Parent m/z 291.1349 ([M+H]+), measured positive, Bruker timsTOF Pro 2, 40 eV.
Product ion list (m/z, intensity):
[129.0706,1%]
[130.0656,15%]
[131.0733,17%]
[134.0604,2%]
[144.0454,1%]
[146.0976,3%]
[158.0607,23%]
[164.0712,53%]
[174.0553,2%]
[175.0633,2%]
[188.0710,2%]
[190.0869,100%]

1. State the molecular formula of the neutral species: C15H18N2O4
2. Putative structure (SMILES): O=C(OC)c1ccc2c(c1)CCC(NC(=O)CC)C(=O)N2
3. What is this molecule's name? methyl 2-oxo-3-propanamido-2,3,4,5-tetrahydro-1H-1-benzazepine-7-carboxylate
